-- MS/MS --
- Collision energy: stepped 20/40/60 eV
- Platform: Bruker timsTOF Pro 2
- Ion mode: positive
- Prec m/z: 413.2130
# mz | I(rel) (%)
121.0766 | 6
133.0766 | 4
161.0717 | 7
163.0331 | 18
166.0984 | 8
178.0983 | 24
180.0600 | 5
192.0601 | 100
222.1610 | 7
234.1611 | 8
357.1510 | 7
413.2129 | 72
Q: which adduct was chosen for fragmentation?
[M+H]+
What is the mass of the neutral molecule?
412.2045
Formula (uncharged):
C21H28N6OS
What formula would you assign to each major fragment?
357.1510 C17H21N6OS+, 234.1611 C13H20N3O+, 222.1610 C12H20N3O+, 192.0601 C9H10N3S+, 178.0983 C9H12N3O+, 166.0984 C8H12N3O+, 163.0331 C8H7N2S+, 161.0717 C9H9N2O+
Best-matching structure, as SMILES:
Cc1nc(NCC2CC(=O)N(C(C)(C)C)C2c2cnn(C)c2)c2c(C)csc2n1
